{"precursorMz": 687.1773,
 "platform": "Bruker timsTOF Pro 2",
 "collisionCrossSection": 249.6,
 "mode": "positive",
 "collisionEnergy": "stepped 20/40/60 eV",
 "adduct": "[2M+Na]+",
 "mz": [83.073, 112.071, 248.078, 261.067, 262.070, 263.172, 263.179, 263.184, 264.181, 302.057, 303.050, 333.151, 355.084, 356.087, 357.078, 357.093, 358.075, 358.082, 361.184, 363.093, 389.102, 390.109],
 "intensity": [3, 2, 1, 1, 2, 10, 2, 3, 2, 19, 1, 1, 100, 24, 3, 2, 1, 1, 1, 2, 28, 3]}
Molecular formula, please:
C15H16N4O3S
Peak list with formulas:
355.084 C15H16N4NaO3S+
Report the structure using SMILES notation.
Cc1cc(NC(=O)c2ccc(S(C)(=O)=O)cc2)n(CCC#N)n1
